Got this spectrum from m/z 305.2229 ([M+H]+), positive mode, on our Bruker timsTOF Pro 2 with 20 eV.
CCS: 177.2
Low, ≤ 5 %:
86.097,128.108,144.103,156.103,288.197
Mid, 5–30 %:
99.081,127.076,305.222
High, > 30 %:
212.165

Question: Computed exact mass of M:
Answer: 304.2151
Question: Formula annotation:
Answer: C18H28N2O2
Question: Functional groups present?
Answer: amide; aniline nitrogen; benzene ring
Question: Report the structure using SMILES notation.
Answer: CC(C)C(CNC(=O)C1CCOCC1C)Nc1ccccc1
